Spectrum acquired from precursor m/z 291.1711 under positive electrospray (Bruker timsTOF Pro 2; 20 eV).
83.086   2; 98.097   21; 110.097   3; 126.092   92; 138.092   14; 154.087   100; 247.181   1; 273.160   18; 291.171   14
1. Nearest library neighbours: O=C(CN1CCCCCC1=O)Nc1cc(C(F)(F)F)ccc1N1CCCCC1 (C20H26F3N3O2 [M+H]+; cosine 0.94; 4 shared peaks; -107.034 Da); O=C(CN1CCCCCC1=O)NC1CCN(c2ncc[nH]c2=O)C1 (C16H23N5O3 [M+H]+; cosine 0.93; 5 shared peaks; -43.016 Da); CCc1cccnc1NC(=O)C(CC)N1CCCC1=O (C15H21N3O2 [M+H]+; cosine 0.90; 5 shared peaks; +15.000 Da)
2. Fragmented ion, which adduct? [M+H]+
3. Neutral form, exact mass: 290.1630
4. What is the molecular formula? C16H22N2O3
5. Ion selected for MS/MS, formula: C16H23N2O3+
6. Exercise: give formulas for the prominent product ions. 273.160 C16H21N2O2+; 154.087 C8H12NO2+; 138.092 C8H12NO+; 126.092 C7H12NO+; 98.097 C6H12N+
7. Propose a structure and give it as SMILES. COc1ccc(C)cc1NC(=O)C1(C)CCCCNC1=O
8. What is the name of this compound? N-(2-methoxy-5-methylphenyl)-3-methyl-2-oxoazepane-3-carboxamide
